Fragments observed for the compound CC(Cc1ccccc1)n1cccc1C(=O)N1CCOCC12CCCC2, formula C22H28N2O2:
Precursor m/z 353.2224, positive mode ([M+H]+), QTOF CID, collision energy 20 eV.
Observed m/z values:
mz=212.1075 int=1.00 / mz=353.2234 int=0.74 / mz=255.1501 int=0.21 / mz=168.1027 int=0.14 / mz=266.1913 int=0.08 / mz=273.1602 int=0.06 / mz=145.0655 int=0.04 / mz=81.0711 int=0.04 / mz=235.1452 int=0.03 / mz=186.1284 int=0.02 / mz=119.0866 int=0.02
